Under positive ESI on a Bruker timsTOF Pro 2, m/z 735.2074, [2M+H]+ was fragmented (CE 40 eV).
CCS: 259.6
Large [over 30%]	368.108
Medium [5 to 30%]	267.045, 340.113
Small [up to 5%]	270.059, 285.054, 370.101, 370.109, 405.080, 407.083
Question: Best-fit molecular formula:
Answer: C16H18FN3O4S
Question: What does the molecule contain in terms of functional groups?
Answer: amide, lactam, sulfonamide, benzene ring, piperazine
Question: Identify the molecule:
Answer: 4-[4-(5-fluoro-1,2,3,6-tetrahydropyridine-1-carbonyl)benzenesulfonyl]piperazin-2-one
Question: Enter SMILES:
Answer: C1=C(F)CN(C(=O)c2ccc(S(=O)(=O)N3CCNC(=O)C3)cc2)CC1
